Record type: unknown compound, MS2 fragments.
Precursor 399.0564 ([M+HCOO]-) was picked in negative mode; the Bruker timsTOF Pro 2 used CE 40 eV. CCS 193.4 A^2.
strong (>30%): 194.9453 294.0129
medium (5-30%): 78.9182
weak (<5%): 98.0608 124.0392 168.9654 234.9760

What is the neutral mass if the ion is [M+HCOO]-? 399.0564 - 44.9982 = 354.0582 Da.
The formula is C15H19BrN2O3 (+0.8 ppm, RDBE 7).
Peak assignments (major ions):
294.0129 C13H13BrNO2-, loss of C3H7NO3
194.9453 C8H4BrO-, loss of C8H16N2O4
78.9182 Br-, loss of C16H20N2O5; bromide
Fragment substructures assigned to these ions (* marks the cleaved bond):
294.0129 *C1(O)CCCN(C(=O)Cc2cccc(Br)c2)C1
194.9453 *C(=O)Cc1cccc(Br)c1
Final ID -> NC(=O)CC1(O)CCCN(C(=O)Cc2cccc(Br)c2)C1 | C15H19BrN2O3
